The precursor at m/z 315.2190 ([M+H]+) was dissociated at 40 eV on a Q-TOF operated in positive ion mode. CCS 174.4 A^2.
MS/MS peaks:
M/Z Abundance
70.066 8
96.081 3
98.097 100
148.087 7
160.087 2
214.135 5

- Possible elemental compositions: C15H27FN4O2 (-0.3 ppm), C16H31N2O2P (-1.9 ppm), C17H31ClN2O (-2.4 ppm), C18H26N4O (+3.4 ppm); 13 CHNOPSFCl formulas within 10 ppm
- Molecular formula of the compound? C18H26N4O
- Looking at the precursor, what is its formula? C18H27N4O+
- Precursor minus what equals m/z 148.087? C10H17NO
- Ring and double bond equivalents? 8
- Structure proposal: Cn1c(NC2CCN(CC3CCOC3)CC2)nc2ccccc21
